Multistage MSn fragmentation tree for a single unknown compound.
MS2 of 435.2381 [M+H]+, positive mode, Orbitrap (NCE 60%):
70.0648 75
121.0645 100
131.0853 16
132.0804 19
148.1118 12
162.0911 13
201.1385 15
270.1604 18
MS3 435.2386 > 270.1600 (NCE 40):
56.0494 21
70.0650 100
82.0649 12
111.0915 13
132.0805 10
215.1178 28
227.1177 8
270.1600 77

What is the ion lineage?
C25H31N4O3+ -(C9H11NO2)-> C16H20N3O+
1. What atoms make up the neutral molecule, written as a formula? C25H30N4O3
2. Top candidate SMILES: COc1cccc(CNC(=O)CN2CCC3(CC2)N=C(c2ccc(C)c(C)c2)C(=O)N3)c1
